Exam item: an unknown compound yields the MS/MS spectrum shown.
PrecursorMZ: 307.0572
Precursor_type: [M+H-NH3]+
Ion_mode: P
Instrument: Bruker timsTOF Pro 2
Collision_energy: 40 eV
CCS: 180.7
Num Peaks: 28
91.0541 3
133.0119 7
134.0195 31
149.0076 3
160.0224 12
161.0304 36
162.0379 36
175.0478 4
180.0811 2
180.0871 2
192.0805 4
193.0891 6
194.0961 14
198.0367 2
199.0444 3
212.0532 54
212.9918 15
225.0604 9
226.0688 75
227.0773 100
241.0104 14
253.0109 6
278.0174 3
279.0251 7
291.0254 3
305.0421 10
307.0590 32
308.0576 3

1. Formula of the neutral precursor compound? C14H17N3O2S2
2. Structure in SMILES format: s1cc(-c2ccc(S(N)(=O)=O)cc2)nc1C1(N)CCCC1
